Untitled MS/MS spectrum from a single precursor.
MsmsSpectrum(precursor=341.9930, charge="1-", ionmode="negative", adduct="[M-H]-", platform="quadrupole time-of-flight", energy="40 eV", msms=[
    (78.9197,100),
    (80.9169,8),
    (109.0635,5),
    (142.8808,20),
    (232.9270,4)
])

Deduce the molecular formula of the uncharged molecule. C12H14BrN3O2S. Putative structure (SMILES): Cc1ccc(Br)c(S(=O)(=O)Nc2[nH]nc(C)c2C)c1.
